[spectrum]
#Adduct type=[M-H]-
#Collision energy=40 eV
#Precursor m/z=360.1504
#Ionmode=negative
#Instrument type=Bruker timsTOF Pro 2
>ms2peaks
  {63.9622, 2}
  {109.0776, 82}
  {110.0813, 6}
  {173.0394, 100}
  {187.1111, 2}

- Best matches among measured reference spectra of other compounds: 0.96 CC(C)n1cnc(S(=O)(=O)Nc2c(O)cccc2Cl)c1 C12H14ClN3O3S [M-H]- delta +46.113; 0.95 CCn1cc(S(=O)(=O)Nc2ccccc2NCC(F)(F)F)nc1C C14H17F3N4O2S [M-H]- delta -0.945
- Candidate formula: C17H23N5O2S
- Calculated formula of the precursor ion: C17H22N5O2S-
- Annotate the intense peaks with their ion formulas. 109.0776 C6H9N2-
- Detected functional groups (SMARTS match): aniline nitrogen, sulfonamide, benzene ring, imidazole
- Report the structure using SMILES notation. CCCn1cnc(S(=O)(=O)Nc2ccc3[nH]c(C(C)(C)C)nc3c2)c1
- Compound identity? N-(2-tert-butyl-1H-1,3-benzodiazol-5-yl)-1-propyl-1H-imidazole-4-sulfonamide
